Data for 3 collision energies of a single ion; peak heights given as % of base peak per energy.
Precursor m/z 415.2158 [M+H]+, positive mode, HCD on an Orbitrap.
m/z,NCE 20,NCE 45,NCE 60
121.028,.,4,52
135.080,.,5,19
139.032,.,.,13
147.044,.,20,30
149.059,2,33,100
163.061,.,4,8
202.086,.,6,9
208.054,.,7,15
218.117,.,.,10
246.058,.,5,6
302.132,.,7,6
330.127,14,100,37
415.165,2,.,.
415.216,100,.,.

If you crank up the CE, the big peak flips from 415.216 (C22H31N4O2S+) to 149.059 (C9H9O2+).
- Which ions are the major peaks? 330.127 C17H20N3O2S+, 208.054 C9H10N3OS+, 149.059 C9H9O2+, 147.044 C9H7O2+, 139.032 C6H7N2S+, 121.028 C7H5O2+
- Candidate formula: C22H30N4O2S
- Candidate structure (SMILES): CCOc1ccc(C(=O)N2CCN(c3nc(CN4CCCCC4)cs3)CC2)cc1
- What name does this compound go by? 1-(4-ETHOXYBENZOYL)-4-{4-[(PIPERIDIN-1-YL)METHYL]-1,3-THIAZOL-2-YL}PIPERAZINE
